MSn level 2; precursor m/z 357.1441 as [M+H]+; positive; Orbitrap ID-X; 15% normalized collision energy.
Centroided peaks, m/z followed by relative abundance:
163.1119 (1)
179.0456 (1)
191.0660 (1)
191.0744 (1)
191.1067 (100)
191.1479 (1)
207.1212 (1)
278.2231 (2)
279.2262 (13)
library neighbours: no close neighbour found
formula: C19H20N2O5
smiles: CCOc1cc2c(cc1CNC(=O)c1cccc(C(=O)O)n1)OC(C)C2
